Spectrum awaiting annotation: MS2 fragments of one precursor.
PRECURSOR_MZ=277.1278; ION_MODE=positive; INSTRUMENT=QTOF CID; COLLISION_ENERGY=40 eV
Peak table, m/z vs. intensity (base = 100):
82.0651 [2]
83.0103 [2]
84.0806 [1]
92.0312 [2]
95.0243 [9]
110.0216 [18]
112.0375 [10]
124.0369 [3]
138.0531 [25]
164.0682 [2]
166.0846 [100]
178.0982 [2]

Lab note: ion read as [M+H]+, so M = 277.1278 - 1.0073 = 276.1205 Da.
Within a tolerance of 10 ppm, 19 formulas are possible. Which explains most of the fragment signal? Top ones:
C8H16F4N4O2 -1.5 ppm, 93%
C11H15F3N4O +2.6 ppm, 100%
C9H12N10O +3.5 ppm, 99%
C13H16N4O3 -6.2 ppm, 100%
C8H16N6O5 +8.4 ppm, 99%
Tie-break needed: C11H15F3N4O = C13H16N4O3 on fragment coverage. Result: C11H15F3N4O (+2.6 ppm, RDBE 5).
Fragment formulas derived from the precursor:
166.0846 C7H11F3N+, loss of C4H5N3O
138.0531 C5H7F3N+, loss of C6H9N3O
124.0369 C4H5F3N+, loss of C7H11N3O
112.0375 C3H5F3N+, loss of C8H11N3O
110.0216 C3H3F3N+, loss of C8H13N3O
95.0243 C4H3N2O+, loss of C7H13F3N2
Possible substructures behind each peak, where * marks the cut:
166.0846 *C1CCCN(CC(F)(F)F)C1
95.0243 *C(=O)c1cc[nH]n1
In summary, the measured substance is c1cc(C(=O)NC2CCCN(CC(F)(F)F)C2)n[nH]1, of composition C11H15F3N4O.
